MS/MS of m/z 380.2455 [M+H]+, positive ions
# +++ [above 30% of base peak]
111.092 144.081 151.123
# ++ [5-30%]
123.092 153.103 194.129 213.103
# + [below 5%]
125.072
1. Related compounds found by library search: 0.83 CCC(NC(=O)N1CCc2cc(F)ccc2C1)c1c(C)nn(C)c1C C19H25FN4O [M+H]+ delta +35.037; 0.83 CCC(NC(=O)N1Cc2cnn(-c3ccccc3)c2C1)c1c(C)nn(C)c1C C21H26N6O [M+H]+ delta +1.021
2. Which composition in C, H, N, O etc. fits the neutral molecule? C22H29N5O
3. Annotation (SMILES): CCC(NC(=O)N1CCCn2c(cc3ccccc32)C1)c1c(C)nn(C)c1C
4. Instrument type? Bruker timsTOF Pro 2
5. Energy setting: 40 eV
6. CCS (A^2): 185.3
